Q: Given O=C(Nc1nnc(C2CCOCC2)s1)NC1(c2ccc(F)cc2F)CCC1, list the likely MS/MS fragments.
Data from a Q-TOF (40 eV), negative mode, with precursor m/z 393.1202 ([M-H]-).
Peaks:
m/z = 330.110, 209.050, 187.068, 184.055, 72.987
rel_int = 0.108, 0.154, 0.415, 1.000, 0.180
CCS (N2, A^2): 197.3
